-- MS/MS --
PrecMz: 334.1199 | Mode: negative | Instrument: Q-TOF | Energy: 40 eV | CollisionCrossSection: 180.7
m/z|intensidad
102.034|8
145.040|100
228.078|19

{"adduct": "[M-H]-", "formula": "C19H17N3O3", "smiles": "CC1COc2ccccc2CN1C(=O)c1n[nH]c(=O)c2ccccc12"}
